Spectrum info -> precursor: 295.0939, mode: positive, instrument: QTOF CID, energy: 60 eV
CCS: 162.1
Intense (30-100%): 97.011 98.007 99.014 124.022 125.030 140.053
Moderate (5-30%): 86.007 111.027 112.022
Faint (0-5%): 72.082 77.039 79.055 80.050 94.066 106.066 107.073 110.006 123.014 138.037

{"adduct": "[M+H]+", "formula": "C14H18N2OS2", "smiles": "CCC(C)(NC(=O)CCc1ccsc1)c1nccs1"}
